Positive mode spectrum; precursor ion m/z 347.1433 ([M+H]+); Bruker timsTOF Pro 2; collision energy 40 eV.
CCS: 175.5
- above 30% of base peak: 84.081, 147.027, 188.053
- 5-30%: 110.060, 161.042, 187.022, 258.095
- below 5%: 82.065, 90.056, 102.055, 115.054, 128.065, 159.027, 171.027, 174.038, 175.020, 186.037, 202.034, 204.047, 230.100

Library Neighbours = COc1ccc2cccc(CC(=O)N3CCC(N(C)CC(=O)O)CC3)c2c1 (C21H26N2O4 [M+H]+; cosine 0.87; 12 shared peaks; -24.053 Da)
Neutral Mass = 346.1351
Formula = C18H22N2O3S
Fragments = 258.095 C15H16NOS+; 230.100 C14H16NS+; 202.034 C11H8NOS+; 188.053 C11H10NS+; 187.022 C11H7OS+; 147.027 C9H7S+; 110.060 C6H8NO+; 84.081 C5H10N+
Diagnostic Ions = 84.081 = tetrahydropyridinium (piperidine type)
Smiles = CN(CC(=O)O)C1CCN(C(=O)Cc2csc3ccccc23)CC1
